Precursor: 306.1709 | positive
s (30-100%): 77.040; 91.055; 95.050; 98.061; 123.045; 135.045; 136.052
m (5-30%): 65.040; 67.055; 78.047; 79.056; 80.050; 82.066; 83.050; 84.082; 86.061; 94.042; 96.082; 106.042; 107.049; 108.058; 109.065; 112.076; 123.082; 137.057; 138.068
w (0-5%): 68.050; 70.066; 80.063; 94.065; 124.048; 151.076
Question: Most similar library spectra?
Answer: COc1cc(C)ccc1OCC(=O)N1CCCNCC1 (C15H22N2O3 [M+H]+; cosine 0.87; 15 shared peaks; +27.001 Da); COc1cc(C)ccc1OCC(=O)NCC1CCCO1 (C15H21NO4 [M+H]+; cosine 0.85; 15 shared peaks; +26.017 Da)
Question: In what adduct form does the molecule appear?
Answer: [M+H]+
Question: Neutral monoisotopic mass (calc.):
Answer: 305.1627
Question: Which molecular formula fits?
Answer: C17H23NO4
Question: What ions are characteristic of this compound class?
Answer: 77.040 = phenyl
Question: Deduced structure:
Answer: COc1cc(C)ccc1OCC(=O)N1CCOC(C2CC2)C1
Question: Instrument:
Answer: Bruker timsTOF Pro 2
Question: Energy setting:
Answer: 60 eV
Question: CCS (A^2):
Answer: 175.7
